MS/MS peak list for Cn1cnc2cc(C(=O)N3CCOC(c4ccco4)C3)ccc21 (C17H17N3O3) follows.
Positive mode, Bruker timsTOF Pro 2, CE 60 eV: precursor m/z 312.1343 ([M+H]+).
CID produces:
131.0608 (100) / 132.0683 (53) / 116.0374 (14) / 104.0500 (13) / 90.0347 (9) / 188.0823 (4) / 77.0393 (3) / 149.0716 (2) / 92.0505 (2)
CCS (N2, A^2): 179.8
